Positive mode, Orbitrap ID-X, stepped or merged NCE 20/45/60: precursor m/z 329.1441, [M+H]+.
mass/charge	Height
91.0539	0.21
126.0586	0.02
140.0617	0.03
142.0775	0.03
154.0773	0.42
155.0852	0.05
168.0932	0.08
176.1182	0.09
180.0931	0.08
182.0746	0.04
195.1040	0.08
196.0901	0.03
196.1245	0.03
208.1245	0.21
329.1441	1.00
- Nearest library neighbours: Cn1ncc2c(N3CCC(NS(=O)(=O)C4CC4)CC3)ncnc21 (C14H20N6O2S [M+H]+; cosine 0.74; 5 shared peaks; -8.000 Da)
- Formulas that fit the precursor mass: C14H21FN4O2S (-0.3 ppm), C15H25N2O2PS (-1.9 ppm), C18H26Cl2O (+2.3 ppm), C17H20N4OS (+3.2 ppm), C11H22F2N4O3S (-3.8 ppm); 23 CHNOPSFCl formulas within 5 ppm
- Formula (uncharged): C14H21FN4O2S
- Which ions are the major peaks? 208.1245 C11H15FN3+, 195.1040 C9H12FN4+, 180.0931 C9H11FN3+, 176.1182 C10H14N3+, 168.0932 C8H11FN3+, 154.0773 C7H9FN3+
- Identify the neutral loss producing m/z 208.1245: C3H7NO2S
- Proposed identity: N-[1-(6-ethyl-5-fluoropyrimidin-4-yl)piperidin-4-yl]cyclopropanesulfonamide
- Structure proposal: CCc1ncnc(N2CCC(NS(=O)(=O)C3CC3)CC2)c1F
